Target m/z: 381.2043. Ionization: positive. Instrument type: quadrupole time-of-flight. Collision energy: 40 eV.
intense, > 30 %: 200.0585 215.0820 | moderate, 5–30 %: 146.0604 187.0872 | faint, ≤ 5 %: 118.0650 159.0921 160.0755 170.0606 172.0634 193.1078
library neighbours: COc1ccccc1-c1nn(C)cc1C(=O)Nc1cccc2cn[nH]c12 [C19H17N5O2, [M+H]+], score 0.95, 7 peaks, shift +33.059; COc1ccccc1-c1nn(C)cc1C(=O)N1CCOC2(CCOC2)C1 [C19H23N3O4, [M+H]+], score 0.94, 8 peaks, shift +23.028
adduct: [M+H]+
candidate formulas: C20H24N6O2 (+2.5 ppm), C18H34FO3PS (+5.2 ppm), C16H30ClFN4O3 (-5.3 ppm), C11H27F3N6O5 (-6.5 ppm); 62 CHNOPSFCl formulas within 10 ppm
formula: C20H24N6O2
smiles: COc1ccccc1-c1nn(C)cc1C(=O)N1CCC(Cn2cncn2)CC1
